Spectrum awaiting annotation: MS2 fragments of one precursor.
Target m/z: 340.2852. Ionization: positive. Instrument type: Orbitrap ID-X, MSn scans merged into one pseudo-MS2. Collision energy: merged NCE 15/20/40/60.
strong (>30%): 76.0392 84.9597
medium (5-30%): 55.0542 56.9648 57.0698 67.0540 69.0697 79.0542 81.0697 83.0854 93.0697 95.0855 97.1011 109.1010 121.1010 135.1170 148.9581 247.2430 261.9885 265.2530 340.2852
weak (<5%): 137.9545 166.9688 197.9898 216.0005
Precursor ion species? [M+H]+
How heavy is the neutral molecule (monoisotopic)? 339.2773
Give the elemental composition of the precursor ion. C20H38NO3+
Top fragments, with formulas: 265.2530 C18H33O+; 95.0855 C7H11+; 93.0697 C7H9+; 81.0697 C6H9+; 76.0392 C2H6NO2+; 69.0697 C5H9+; 67.0540 C5H7+; 55.0542 C4H7+
Formula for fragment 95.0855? C7H11+
Annotated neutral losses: C2H5NO2 (glycine) to 265.2530
Peaks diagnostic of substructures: 57.0698 = butyl cation
Neutral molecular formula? C20H37NO3
Anyone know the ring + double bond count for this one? 3
What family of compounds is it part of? Carboxylic acids and derivatives / Amino acids, peptides, and analogues
npclassifier: Fatty acids / Fatty amides
Groups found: carboxylic acid; amide; long alkyl chain
Name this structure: N-oleoylglycine
Structural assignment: C(CC=CCCCCCCCC(=O)NCC(=O)O)CCCCCC
